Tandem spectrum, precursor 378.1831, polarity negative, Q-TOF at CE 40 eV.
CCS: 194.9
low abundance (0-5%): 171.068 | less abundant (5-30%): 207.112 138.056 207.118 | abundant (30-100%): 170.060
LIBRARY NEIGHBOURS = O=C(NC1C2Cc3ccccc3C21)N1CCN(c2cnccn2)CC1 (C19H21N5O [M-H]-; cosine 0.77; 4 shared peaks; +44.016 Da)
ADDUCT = [M-H]-
FORMULA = C22H25N3O3
RDBE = 12
GROUPS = amide; benzene ring; pyrrolidine
SMILES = O=C(NCCC(=O)N1CCCC1C(=O)NC1CC1)c1ccc2ccccc2c1
NAME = N-cyclopropyl-1-{3-[(naphthalen-2-yl)formamido]propanoyl}pyrrolidine-2-carboxamide
